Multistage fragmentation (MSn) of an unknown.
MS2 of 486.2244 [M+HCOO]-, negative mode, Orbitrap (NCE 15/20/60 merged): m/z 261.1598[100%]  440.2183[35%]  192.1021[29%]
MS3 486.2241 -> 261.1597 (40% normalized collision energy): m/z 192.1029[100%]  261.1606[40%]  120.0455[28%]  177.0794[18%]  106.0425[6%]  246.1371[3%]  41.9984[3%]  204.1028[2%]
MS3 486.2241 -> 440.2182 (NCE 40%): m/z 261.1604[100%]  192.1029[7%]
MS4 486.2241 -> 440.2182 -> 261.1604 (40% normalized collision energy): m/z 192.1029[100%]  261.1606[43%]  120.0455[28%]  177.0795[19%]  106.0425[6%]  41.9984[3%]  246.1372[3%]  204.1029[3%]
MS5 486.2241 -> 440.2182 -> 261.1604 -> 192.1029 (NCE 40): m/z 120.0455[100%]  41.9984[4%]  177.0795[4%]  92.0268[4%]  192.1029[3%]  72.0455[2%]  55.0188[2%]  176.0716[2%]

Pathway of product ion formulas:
C25H32N3O7- -(C10H11NO5)-> C15H21N2O2-
C25H32N3O7- -(CH2O2)-> C24H30N3O5- -(C9H9NO3)-> C15H21N2O2- -(C4H7N)-> C11H14NO2-
1. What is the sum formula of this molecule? C24H31N3O5
2. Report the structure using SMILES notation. COc1cccc(CNC(=O)C2(C)CCCN(C(=O)Nc3cc(OC)cc(OC)c3)C2)c1
3. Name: N1-(3,5-DIMETHOXYPHENYL)-N3-[(3-METHOXYPHENYL)METHYL]-3-METHYLPIPERIDINE-1,3-DICARBOXAMIDE
